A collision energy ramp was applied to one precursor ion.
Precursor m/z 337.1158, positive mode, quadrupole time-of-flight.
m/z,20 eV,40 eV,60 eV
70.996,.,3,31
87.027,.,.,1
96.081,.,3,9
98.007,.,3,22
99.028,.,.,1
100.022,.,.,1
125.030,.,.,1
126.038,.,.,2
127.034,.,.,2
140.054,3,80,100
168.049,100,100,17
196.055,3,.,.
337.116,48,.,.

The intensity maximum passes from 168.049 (C8H10NOS+) at low energy to 140.054 (C7H10NS+) at high energy.
Which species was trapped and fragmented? [M+H]+. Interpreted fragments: 168.049 C8H10NOS+, 140.054 C7H10NS+, 98.007 C4H4NS+. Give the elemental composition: C15H20N4OS2. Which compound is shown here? 1-[4-methyl-2-(propan-2-yl)-1,3-thiazole-5-carbonyl]-4-(1,3-thiazol-2-yl)piperazine. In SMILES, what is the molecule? Cc1nc(C(C)C)sc1C(=O)N1CCN(c2nccs2)CC1.
